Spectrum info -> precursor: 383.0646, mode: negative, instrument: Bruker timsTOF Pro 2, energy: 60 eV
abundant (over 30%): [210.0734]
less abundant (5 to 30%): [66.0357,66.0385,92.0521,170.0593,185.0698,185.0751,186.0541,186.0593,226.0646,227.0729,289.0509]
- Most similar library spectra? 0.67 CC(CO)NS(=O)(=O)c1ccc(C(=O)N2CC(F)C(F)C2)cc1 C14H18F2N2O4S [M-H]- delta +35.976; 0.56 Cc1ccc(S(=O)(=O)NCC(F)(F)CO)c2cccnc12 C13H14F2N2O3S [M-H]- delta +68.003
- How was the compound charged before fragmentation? [M+Cl]-
- Formulas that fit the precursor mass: C14H18F2N2O4S (-1.0 ppm), C14H24ClF3S2 (-2.3 ppm), C12H24Cl2FN2O2P (+4.5 ppm); 107 CHNOPSFCl formulas within 10 ppm
- Which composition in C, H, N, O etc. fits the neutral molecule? C14H18F2N2O4S
- Parent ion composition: C14H18ClF2N2O4S-
- Identify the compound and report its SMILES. CC(O)CNS(=O)(=O)c1ccc(C(=O)N2CC(F)C(F)C2)cc1
